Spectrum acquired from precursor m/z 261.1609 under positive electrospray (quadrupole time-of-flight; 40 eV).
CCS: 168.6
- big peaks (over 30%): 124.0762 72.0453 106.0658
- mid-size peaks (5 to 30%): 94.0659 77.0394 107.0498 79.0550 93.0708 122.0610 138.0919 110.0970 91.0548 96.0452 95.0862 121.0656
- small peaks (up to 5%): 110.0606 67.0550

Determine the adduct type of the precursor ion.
[M+H]+
Anyone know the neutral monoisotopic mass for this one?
260.1525
Possible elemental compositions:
C12H21FN2O3 (0.0 ppm), C15H20N2O2 (+4.4 ppm), C12H24N2O2S (-8.6 ppm); 9 CHNOPSFCl formulas within 10 ppm
Identify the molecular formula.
C15H20N2O2
Major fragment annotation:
124.0762 C7H10NO+; 106.0658 C7H8N+; 94.0659 C6H8N+; 77.0394 C6H5+; 72.0453 C3H6NO+
Which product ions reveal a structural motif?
77.0394 = phenyl
double_bond_equivalents:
7
Groups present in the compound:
amide; phenol; primary amine; benzene ring
SMILES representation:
Cc1ccc(O)c(NC(=O)C2C3CCC(C3)C2N)c1
